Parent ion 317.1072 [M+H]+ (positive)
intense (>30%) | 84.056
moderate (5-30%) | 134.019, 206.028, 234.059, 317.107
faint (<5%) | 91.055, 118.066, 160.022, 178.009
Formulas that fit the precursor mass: C23H12N2 (-0.4 ppm), C11H19ClF2N2O4 (-0.7 ppm), C9H15F3N4O5 (+1.5 ppm), C15H16N4O2S (+1.7 ppm), C14H18ClF5 (-5.7 ppm); 61 CHNOPSFCl formulas within 10 ppm
Neutral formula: C15H16N4O2S
Molecular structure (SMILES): CCOC(=O)c1cc2cc(NCc3nncn3C)ccc2s1
Name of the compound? ethyl 5-{[(4-methyl-4H-1,2,4-triazol-3-yl)methyl]amino}-1-benzothiophene-2-carboxylate
Instrument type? Bruker timsTOF Pro 2
Collision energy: 20/40/60 eV combined
Collision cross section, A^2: 183.7
